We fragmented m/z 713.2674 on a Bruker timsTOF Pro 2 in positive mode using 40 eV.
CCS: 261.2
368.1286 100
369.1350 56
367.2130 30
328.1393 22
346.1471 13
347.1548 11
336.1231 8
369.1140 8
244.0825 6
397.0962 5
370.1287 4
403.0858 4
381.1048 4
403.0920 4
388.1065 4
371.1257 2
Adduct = [2M+Na]+
Formula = C19H23NO3S
